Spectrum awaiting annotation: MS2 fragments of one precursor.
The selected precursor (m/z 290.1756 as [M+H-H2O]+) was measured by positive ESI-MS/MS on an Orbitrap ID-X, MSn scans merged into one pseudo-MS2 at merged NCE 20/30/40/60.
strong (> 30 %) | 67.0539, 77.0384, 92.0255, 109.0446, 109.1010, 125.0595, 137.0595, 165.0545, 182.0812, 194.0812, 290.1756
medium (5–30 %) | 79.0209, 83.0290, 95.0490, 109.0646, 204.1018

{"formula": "C17H25NO4", "groups": "amide, alcohol, methoxy, benzene ring", "smiles": "COc1cccc(OCC(=O)NCC(O)C2CCCCC2)c1"}
